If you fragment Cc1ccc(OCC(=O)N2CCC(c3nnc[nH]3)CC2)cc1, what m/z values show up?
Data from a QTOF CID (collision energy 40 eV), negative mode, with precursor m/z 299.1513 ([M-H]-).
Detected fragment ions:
> 151.0989	1.00 C7H11N4-
> 149.0830	0.24 C7H9N4-
> 107.0495	0.22 C7H7O-
> 106.0658	0.05 C7H8N-
> 122.0720	0.04 C6H8N3-
> 134.0717	0.02 C7H8N3-
